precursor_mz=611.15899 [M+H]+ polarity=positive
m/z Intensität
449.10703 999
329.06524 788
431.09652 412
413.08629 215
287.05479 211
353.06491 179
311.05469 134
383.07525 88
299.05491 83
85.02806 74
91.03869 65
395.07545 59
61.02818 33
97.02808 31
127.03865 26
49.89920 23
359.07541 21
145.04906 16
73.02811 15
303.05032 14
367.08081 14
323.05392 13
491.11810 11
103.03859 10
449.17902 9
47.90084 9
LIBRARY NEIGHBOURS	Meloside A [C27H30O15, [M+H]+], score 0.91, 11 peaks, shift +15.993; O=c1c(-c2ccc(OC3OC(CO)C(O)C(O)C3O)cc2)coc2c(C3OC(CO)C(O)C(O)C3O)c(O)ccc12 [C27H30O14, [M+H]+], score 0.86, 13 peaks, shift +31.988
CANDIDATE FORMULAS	C27H30O16 (-2.7 ppm), C24H24F6N4O8 (+3.1 ppm), C22H35ClF3N2O8PS (+4.1 ppm); 512 CHNOPSFCl formulas within 5 ppm
FORMULA	C27H30O16
RDBE	13
NP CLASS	Shikimates and Phenylpropanoids / Flavonoids / Flavones
SMILES	O=c1cc(-c2ccc(O)c(O)c2)oc2c(C3OC(CO)C(O)C(O)C3OC3OC(CO)C(O)C(O)C3O)c(O)cc(O)c12
NAME	2''-O-beta-L-galactopyranosylorientin
MAIN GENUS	Trollius
INSTRUMENT	Orbitrap ID-X
COLLISION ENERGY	NCE 30
